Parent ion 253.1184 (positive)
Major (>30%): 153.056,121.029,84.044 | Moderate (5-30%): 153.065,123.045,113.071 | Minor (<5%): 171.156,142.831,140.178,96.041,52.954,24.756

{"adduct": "[M+H]+", "neutral_mass": "252.1110", "formula": "C12H16N2O4", "precursor_ion": "C12H17N2O4+", "fragments": "153.056 C8H9O3+; 121.029 C7H5O2+; 84.044 C4H6NO+", "smiles": "COC(=O)c1cc(CNC(=O)N2CCC2)oc1C", "instrument": "Bruker timsTOF Pro 2", "collision_energy": "stepped 20/40/60 eV", "ccs": "206.2"}
